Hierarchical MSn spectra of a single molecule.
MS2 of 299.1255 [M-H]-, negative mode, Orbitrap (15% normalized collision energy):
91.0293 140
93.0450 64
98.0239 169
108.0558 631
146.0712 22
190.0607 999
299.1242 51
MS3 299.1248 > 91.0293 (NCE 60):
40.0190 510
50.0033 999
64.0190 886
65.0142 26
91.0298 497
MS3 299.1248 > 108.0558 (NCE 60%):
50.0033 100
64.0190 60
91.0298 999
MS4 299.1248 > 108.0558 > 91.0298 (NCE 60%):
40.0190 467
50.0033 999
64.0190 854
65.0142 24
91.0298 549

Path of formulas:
C14H15N6O2- -(C9H12N4O2)-> C5H3N2-
C14H15N6O2- -(C9H9N3O2)-> C5H6N3- -(H3N)-> C5H3N2-
Q: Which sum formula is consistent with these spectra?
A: C14H16N6O2
Q: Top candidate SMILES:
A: c1c[nH]c(C=NNC(=O)CCC(=O)NN=Cc2ccc[nH]2)c1
Q: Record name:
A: N'1,N'4-bis(1H-pyrrol-2-ylmethylene)succinohydrazide
